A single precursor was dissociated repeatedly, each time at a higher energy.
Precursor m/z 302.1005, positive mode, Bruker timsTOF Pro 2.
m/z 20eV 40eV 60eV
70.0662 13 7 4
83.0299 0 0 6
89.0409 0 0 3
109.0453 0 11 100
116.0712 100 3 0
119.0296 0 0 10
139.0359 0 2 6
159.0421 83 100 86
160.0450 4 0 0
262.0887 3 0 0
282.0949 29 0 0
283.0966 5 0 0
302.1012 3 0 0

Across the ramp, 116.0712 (C5H10NO2+) is the base peak at the low end and 109.0453 (C7H6F+) at the high end.
1. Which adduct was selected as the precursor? [M+H]+
2. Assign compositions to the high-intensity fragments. 282.0949 C14H14F2NO3+, 159.0421 C8H6F3+, 119.0296 C8H4F+, 116.0712 C5H10NO2+, 109.0453 C7H6F+, 70.0662 C4H8N+
3. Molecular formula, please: C14H14F3NO3
4. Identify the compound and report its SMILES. O=C(O)CN(C(=O)Cc1ccccc1C(F)(F)F)C1CC1
